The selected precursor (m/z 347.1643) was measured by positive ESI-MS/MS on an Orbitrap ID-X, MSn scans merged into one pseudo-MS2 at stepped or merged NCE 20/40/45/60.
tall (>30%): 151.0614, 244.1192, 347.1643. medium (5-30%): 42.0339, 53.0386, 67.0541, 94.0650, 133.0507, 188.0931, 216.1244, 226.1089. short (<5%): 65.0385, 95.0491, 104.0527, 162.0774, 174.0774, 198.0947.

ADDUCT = [M+H]+
FORMULA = C16H22N6OS
RDBE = 9
GROUPS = amide, thioether, piperidine, pyrazole, pyrimidine
SMILES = Cn1ncc2c(N3CCCC(C(=O)N4CCSCC4)C3)ncnc21
